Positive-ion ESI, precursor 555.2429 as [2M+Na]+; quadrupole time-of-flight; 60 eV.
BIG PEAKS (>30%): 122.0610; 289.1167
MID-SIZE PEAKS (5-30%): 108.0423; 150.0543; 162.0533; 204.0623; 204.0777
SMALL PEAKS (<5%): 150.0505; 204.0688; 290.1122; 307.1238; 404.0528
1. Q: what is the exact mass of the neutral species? 266.1267
2. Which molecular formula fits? C13H18N2O4
3. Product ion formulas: 289.1167 C13H18N2NaO4+, 162.0533 C7H9NNaO2+, 122.0610 C7H8NO+
4. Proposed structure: Cc1ccc(C(=O)N2CCOCC2CC(=O)O)n1C
5. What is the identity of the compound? 2-[4-(1,5-dimethyl-1H-pyrrole-2-carbonyl)morpholin-3-yl]acetic acid
